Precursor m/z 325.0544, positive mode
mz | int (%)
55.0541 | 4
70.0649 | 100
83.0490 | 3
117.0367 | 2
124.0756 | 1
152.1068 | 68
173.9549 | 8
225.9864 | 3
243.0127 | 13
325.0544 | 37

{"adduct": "[M+H]+", "formula": "C14H17BrN2O2", "rdbe": "7", "smiles": "O(c1ccc(Br)cn1)C1CCN(C(=O)C2CCC2)C1", "instrument": "Orbitrap ID-X", "collision_energy": "20% (normalized)"}
